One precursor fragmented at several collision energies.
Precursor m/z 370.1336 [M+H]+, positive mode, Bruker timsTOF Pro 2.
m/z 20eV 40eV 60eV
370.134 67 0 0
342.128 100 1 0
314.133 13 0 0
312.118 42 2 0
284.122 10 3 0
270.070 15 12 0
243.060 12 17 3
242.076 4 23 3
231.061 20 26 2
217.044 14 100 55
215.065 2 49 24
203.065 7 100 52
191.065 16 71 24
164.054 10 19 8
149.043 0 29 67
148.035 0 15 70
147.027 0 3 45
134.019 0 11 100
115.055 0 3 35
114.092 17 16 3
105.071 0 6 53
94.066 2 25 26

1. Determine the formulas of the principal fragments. 217.044 C11H9N2OS+; 191.065 C10H11N2S+
2. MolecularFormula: C18H19N5O2S
3. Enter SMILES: Cc1ccc(-c2csc(NC(=O)c3cn(CC4(C)COC4)nn3)n2)cc1
